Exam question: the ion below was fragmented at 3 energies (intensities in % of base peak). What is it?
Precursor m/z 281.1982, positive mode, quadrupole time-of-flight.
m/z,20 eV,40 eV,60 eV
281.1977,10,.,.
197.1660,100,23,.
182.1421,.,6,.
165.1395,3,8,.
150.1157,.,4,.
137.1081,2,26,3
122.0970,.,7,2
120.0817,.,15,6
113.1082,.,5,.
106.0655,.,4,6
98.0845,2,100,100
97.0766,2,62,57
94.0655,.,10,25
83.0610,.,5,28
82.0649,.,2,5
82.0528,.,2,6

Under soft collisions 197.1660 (C11H21N2O+) leads; under hard collisions 98.0845 (C5H10N2+) leads.
ADDUCT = [M+H]+
FORMULA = C14H24N4O2
SMILES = COC1(CN2CCN(C)C(c3nc(C)no3)C2)CCC1
NAME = 4-[(1-methoxycyclobutyl)methyl]-1-methyl-2-(3-methyl-1,2,4-oxadiazol-5-yl)piperazine
